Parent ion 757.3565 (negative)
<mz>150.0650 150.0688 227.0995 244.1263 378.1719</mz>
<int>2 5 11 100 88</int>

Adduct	[2M-H]-
Formula	C21H22FN5O
Precursor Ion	C42H43F2N10O2-
Smiles	O=C(CCc1cncnc1)N1CCCCC1c1ncc(-c2cccc(F)c2)[nH]1
Instrument	Bruker timsTOF Pro 2
Collision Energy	60 eV
Ccs	274.5
